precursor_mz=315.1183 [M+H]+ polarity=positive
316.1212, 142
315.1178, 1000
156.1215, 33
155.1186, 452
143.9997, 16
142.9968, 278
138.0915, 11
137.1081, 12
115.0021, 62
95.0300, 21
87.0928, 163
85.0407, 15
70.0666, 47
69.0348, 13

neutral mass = 314.1100
formula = C14H19FN2O3S
fragments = 155.1186 C8H15N2O+; 142.9968 C6H4FOS+; 87.0928 C4H11N2+
diagnostic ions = 70.0666 = pyrrolinium (proline/pyrrolidine immonium)
groups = amide, sulfone, primary amine, benzene ring, pyrrolidine, aryl fluoride
smiles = CC(CC(=O)N1CCC(N)C1)S(=O)(=O)c1ccc(F)cc1
name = 1-(3-aminopyrrolidin-1-yl)-3-(4-fluorobenzenesulfonyl)butan-1-one
instrument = Bruker timsTOF Pro 2
collision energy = 20/40/60 eV combined
ccs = 169.9
